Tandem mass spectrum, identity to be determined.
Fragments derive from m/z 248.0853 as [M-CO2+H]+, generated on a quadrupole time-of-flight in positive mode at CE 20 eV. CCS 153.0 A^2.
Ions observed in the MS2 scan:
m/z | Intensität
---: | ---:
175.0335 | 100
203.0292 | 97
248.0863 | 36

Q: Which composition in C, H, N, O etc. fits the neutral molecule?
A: C13H13N3O3S
Q: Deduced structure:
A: COC(=O)CNC(=O)Cc1csc(-c2cccnc2)n1
